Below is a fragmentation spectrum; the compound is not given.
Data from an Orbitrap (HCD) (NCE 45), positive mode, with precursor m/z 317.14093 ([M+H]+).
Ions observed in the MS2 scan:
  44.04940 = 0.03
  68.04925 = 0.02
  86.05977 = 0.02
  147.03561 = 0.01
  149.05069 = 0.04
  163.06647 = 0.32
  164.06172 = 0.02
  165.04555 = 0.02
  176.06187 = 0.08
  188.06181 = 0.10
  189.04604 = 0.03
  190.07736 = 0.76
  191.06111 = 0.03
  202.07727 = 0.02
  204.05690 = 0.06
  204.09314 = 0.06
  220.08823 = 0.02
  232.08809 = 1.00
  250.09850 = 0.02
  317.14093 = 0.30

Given [M+H]+, one obtains M = 317.14093 - 1.0073 = 316.1337 Da.
22 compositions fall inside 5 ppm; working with C16H17FN4O2 (+0.3 ppm; RDBE 10).
Assigned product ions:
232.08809 C12H11FN3O+, loss of C4H7NO
204.09314 C11H11FN3+, loss of C5H7NO2
190.07736 C10H9FN3+, loss of C6H9NO2
188.06181 C10H7FN3+, loss of C6H11NO2
176.06187 C9H7FN3+, loss of C7H11NO2
In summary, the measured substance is O=C(NC1CC1)C1CN(c2ncnc3ccc(F)cc23)CCO1, of composition C16H17FN4O2.
